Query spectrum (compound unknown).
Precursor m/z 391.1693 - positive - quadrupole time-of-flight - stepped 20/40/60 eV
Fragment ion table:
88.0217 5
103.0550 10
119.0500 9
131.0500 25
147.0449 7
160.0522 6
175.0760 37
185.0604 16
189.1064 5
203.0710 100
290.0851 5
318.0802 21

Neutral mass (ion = [M+H]+): 391.1693 - 1.0073 = 390.1620 Da.
Within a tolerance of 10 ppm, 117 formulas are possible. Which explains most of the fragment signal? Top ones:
C13H26N8O2S2 0.0 ppm, 91%
C20H24ClFN4O -0.6 ppm, 89%
C20H26N2O4S +1.8 ppm, 100%
best_formula=C20H26N2O4S ppm_error=+1.8 rdbe=9
Subformula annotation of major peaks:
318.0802 C16H16NO4S+, loss of C4H11N
203.0710 C12H11O3+, loss of C8H16N2OS
185.0604 C12H9O2+, loss of C8H18N2O2S
175.0760 C11H11O2+, loss of C9H16N2O2S
160.0522 C10H8O2+, loss of C10H19N2O2S
147.0449 C9H7O2+, loss of C11H20N2O2S
131.0500 C9H7O+, loss of C11H20N2O3S
119.0500 C8H7O+, loss of C12H20N2O3S
103.0550 C8H7+, loss of C12H20N2O4S
Here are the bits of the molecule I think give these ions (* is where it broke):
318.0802 *C(=O)C1CSCN1C(=O)C1CC1c1ccc2c(c1)OCCO2
203.0710 *C(=O)C1CC1c1ccc2c(c1)OCCO2
175.0760 *C1CC1c1ccc2c(c1)OCCO2
160.0522 *CC(*)c1ccc2c(c1)OCCO2
Output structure c12cc(C3CC3C(=O)N3CSCC3C(=O)NC(C)(C)C)ccc1OCCO2, formula C20H26N2O4S.
